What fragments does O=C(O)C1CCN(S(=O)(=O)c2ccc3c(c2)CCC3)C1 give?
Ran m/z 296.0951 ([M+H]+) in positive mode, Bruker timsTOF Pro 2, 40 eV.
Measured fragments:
Peak	ProductMz	Height	label
1	91.0548	16	C7H7+
2	115.0546	42	C9H7+
3	117.0705	100	C9H9+
4	181.0318	4	C9H9O2S+
5	198.1284	9
CCS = 163.4
